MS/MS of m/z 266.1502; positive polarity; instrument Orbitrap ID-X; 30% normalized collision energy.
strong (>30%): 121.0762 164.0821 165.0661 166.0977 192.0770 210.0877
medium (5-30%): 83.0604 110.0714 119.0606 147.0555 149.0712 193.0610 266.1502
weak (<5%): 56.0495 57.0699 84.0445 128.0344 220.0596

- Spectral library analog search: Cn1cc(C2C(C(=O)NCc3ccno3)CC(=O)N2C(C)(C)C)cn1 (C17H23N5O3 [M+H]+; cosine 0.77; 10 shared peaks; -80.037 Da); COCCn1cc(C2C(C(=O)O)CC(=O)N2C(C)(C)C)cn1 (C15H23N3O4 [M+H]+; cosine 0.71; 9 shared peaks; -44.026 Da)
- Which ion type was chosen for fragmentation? [M+H]+
- Candidate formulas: C13H19N3O3 (+1.1 ppm), C11H21F2N3S (+1.9 ppm), C8H20ClN7O (+4.3 ppm), C7H20N7O2P (+5.0 ppm); 5 CHNOPSFCl formulas within 5 ppm
- Top-ranked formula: C13H19N3O3
